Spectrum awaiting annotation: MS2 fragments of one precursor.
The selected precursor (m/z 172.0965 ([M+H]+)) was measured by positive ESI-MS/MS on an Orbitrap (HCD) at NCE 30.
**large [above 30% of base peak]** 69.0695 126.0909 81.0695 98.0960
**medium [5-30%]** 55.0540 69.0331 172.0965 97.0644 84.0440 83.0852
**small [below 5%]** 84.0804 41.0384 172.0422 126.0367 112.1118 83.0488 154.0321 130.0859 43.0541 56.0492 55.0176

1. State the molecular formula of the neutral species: C8H13NO3
2. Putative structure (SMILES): C(=O)(O)C1(C(C)C)CNC(=O)C1
